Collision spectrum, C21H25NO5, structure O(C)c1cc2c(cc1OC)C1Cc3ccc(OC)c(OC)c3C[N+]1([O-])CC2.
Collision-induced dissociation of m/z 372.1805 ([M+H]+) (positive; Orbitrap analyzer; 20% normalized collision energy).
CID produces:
164.083/2 (C10H12O2+)
181.086/3
192.102/2 (C11H14NO2+)
208.096/2 (C11H14NO3+)
324.159/2 (C20H22NO3+)
354.170/12 (C21H24NO4+)
355.177/4 (C21H25NO4+)
372.180/100 (C21H26NO5+)
